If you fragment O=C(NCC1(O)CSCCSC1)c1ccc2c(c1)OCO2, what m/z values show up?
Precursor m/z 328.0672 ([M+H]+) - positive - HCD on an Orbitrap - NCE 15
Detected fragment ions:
310.0568 (999, C14H16NO3S2+), 149.0231 (285, C8H5O3+), 145.0137 (614, C6H9S2+), 70.0648 (22, C4H8N+)
